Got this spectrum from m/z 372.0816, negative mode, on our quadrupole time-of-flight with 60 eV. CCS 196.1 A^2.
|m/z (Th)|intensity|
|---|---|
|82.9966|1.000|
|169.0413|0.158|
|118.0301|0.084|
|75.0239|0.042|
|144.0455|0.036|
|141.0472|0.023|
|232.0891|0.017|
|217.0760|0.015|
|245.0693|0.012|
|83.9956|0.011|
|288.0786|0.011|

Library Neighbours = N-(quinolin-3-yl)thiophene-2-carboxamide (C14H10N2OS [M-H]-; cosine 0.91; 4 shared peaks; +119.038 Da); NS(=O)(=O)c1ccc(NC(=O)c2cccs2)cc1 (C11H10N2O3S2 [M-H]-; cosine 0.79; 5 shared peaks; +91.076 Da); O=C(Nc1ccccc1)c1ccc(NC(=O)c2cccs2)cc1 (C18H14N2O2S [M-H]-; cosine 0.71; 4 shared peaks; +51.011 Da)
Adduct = [M-H]-
Neutral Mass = 373.0885
Candidate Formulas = C19H9F2N7 (+0.3 ppm), C21H15N3O2S (+1.0 ppm), C11H21FN3O6PS (+4.3 ppm), C14H12FN9OS (+5.1 ppm); 131 CHNOPSFCl formulas within 10 ppm
Formula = C21H15N3O2S
Groups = amide; benzene ring; pyridine; thiophene
Smiles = c12ccccc1ncc(NC(=O)c1cccc(NC(=O)c3cccs3)c1)c2
